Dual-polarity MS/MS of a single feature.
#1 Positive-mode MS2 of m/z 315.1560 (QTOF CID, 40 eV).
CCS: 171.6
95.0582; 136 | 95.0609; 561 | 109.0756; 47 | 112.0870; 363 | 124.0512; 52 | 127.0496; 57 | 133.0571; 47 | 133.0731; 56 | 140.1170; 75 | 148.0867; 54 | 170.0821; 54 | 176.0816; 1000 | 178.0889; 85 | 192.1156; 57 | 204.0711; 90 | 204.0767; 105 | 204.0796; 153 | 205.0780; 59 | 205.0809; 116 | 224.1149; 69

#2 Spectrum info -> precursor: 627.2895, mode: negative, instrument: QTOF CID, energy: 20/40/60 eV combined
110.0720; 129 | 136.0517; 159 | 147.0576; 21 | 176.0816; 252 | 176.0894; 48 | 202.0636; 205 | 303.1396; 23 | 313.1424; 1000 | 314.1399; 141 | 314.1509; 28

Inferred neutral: 314.1487 from 315.1560 as [M+H]+; 314.1484 from 627.2895 as [2M-H]-
1. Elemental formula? C15H18N6O2
2. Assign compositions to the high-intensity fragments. from the [2M-H]- precursor, 313.1424 C15H17N6O2-; 202.0636 C10H8N3O2-; 176.0816 C9H10N3O-; 136.0517 C6H6N3O-; 110.0720 C5H8N3-
3. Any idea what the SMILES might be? Cc1nc2cc(=O)[nH]n2c(C)c1CC(=O)NCCc1ncc[nH]1
4. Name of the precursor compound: 2-{5,7-dimethyl-2-oxo-1H,2H-pyrazolo[1,5-a]pyrimidin-6-yl}-N-[2-(1H-imidazol-2-yl)ethyl]acetamide
